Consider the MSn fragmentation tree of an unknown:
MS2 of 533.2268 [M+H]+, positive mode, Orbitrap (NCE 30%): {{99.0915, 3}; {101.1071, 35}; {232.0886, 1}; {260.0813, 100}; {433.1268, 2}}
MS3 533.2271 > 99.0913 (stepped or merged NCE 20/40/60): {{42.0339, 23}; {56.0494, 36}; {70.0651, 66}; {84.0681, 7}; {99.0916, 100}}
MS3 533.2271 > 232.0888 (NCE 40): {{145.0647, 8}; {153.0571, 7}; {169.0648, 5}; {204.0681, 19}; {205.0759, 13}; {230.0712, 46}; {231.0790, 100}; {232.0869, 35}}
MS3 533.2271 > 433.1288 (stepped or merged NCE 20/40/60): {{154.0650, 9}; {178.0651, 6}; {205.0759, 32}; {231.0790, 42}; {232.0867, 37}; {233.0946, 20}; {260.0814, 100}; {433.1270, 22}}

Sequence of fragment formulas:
C29H28F3N6O+ -(C24H17F3N4O)-> C5H11N2+
C29H28F3N6O+ -(C5H12N2)-> C24H16F3N4O+
{"formula": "C29H27F3N6O", "class": "Benzenoids > Benzene and substituted derivatives > Anilides", "smiles": "Cc1ccc(C(=O)Nc2ccc(CN3CCN(C)CC3)c(C(F)(F)F)c2)cc1C#Cc1cnc2cccnn12", "name": "Ponatinib"}
